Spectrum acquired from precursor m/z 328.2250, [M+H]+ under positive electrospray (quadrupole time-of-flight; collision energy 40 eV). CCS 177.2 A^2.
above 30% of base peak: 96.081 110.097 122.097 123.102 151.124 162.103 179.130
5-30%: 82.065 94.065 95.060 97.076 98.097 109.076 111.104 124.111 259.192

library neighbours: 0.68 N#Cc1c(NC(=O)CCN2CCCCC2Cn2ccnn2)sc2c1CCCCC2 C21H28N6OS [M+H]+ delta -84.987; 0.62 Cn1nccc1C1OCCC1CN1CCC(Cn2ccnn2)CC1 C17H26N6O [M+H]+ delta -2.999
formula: C17H25N7
fragments: 179.130 C9H15N4+; 162.103 C9H12N3+; 111.104 C7H13N+; 110.097 C7H12N+; 96.081 C6H10N+
smiles: c1(CN2CCCCC2Cn2ccnn2)nnc(C2CC2)n1C1CC1
